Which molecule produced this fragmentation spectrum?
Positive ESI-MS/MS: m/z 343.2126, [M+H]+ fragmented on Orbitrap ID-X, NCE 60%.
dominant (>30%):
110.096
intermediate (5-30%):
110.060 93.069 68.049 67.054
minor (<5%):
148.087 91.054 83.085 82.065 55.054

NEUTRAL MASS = 342.2056
PRECURSOR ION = C19H27N4O2+
FORMULA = C19H26N4O2
SMILES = Cc1cnn(C2CC3CCC(C2)N3C(=O)CCc2c(C)noc2C)c1
